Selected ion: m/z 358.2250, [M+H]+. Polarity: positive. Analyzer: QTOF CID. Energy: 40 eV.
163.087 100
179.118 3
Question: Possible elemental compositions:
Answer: C19H27N5O2 (+3.5 ppm), C15H33ClFN3O3 (-4.8 ppm), C14H28ClN9 (+5.9 ppm); 28 CHNOPSFCl formulas within 10 ppm
Question: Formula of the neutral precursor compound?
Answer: C19H27N5O2
Question: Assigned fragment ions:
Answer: 163.087 C9H11N2O+
Question: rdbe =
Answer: 9
Question: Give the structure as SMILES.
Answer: N1(C(=O)c2nn(C)c3c2CCCC3)CCCC(c2nnc(CC)o2)C1C
